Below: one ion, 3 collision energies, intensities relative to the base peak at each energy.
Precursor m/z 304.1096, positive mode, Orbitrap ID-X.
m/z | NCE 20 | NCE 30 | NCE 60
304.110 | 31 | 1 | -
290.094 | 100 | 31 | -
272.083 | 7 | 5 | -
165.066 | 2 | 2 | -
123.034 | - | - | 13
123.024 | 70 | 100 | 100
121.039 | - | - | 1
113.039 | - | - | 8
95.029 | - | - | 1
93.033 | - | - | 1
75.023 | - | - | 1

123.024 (C7H4FO+) becomes the base peak at high energy, while 290.094 (C14H13FN3O3+) holds that role at low energy.
Q: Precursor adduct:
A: [M+H]+
Q: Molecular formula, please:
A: C15H14FN3O3
Q: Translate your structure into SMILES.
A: COC(=O)c1n[nH]c2c1CN(C(=O)c1ccccc1F)CC2
